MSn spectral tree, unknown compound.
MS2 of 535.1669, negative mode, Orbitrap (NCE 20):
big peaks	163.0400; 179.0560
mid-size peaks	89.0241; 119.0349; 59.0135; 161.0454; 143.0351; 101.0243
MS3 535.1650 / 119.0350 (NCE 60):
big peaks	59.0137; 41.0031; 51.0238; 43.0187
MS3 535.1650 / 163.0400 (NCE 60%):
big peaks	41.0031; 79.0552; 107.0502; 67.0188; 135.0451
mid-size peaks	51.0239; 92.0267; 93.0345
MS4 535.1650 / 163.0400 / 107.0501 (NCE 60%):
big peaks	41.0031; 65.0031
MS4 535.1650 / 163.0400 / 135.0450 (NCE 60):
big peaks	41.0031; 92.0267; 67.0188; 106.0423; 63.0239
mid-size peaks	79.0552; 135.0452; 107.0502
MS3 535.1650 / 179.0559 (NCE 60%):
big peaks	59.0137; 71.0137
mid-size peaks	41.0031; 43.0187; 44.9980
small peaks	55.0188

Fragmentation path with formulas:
C22H31O15-, minus C18H24O11 gives C4H7O4-
C22H31O15-, minus C13H24O12 gives C9H7O3-, minus C2O2 gives C7H7O-
C22H31O15-, minus C13H24O12 gives C9H7O3-, minus CO gives C8H7O2-
C22H31O15-, minus C16H20O9 gives C6H11O6-
Adduct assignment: [M+HCOO]-. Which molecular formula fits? C21H30O13. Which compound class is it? Terpene glycosides. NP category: Terpenoids / Monoterpenoids / Iridoids monoterpenoids. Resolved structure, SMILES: CC1=CC(=O)C2(OC3OC(C)C(O)C(O)C3O)C=COC(OC3OC(CO)C(O)C(O)C3O)C12. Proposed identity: Teucardoside. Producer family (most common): Lamiaceae.
